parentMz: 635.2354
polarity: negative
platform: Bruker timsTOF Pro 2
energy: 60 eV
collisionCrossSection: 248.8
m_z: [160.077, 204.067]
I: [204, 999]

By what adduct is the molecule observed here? [2M-H]-
Determine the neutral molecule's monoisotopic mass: 318.1216
Give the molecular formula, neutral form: C16H18N2O5
Interpreted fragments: 204.067 C11H10NO3-; 160.077 C10H10NO-
Elucidated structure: c1cc(C(=O)N2CCOCC2C(=O)O)cc(N2CCCC2=O)c1
Common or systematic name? 4-[3-(2-oxopyrrolidin-1-yl)benzoyl]morpholine-3-carboxylic acid
